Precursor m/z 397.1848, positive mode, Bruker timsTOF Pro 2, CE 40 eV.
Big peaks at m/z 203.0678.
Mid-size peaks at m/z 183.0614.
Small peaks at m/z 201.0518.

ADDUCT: [M+H]+
CANDIDATE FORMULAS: C22H22F2N4O (+3.4 ppm), C13H25F5N4O4 (-5.2 ppm), C16H27F3N4O2S (-8.0 ppm); 101 CHNOPSFCl formulas within 10 ppm
FORMULA: C22H22F2N4O
FRAGMENTS: 203.0678 C13H9F2+; 201.0518 C13H7F2+
SMILES: Fc1ccc(C(c2ccc(F)cc2)N2CCN(c3nnc(C4CC4)o3)CC2)cc1
